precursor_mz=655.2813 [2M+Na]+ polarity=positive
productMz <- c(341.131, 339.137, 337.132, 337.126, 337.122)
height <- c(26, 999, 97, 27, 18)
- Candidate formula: C14H24N2O4S
- What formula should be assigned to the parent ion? C28H48N4NaO8S2+
- MS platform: Bruker timsTOF Pro 2
- Energy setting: 20 eV
- Collision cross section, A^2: 236.4
